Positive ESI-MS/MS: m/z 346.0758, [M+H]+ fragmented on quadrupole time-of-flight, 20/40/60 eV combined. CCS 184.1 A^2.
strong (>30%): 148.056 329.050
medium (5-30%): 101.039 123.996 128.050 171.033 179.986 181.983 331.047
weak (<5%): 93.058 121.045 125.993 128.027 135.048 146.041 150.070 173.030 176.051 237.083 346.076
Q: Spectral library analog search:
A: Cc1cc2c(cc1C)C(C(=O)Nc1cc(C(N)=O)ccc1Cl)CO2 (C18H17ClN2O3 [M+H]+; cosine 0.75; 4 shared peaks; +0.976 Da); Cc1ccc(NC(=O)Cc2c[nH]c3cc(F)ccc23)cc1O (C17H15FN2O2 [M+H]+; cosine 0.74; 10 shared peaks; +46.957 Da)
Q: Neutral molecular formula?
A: C17H13ClFN3O2
Q: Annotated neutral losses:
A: H3N (ammonia) to 329.050
Q: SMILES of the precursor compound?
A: NC(=O)c1cc(NC(=O)Cc2c[nH]c3cc(F)ccc23)ccc1Cl
Q: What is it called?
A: 2-chloro-5-[2-(6-fluoro-1H-indol-3-yl)acetamido]benzamide
